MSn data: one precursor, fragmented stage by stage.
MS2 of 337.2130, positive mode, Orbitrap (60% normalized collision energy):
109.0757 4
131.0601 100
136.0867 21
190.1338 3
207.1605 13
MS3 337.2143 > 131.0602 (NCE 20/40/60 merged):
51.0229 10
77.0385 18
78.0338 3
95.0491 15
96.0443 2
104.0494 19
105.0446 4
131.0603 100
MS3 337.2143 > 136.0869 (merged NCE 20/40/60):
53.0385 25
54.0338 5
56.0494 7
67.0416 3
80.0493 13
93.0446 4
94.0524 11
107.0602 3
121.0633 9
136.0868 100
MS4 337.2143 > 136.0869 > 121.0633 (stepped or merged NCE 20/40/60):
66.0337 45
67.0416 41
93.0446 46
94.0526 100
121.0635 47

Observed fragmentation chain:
C19H25N6+ -(C11H18N4)-> C8H7N2+
C19H25N6+ -(C12H15N3)-> C7H10N3+ -(CH3)-> C6H7N3+
{"adduct": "[M+H]+", "formula": "C19H24N6", "smiles": "CCc1cc(N2CCC(NCc3ccc4nc[nH]c4c3)CC2)ncn1"}
